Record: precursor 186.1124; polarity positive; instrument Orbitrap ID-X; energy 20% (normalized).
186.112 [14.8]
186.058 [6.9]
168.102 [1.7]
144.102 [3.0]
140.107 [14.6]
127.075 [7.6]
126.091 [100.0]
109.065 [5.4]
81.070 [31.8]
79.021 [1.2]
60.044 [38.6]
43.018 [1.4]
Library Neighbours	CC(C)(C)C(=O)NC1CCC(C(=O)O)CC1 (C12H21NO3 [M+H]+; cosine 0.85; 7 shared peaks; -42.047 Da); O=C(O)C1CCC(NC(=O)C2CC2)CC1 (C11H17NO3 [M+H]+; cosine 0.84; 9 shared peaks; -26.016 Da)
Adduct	[M+H]+
Candidate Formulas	C9H15NO3 (-0.4 ppm)
Formula	C9H15NO3
Neutral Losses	CH2O2 (formic acid (or H2O + CO)) to 140.107
Groups	carboxylic acid, amide
Smiles	CC(=O)NC1CCC(C(=O)O)CC1
